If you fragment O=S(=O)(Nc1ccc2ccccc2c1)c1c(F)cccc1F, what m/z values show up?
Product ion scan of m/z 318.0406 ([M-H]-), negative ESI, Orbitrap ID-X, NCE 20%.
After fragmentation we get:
318.0393 : 100
298.0332 : 57
234.0712 : 31
254.0776 : 6
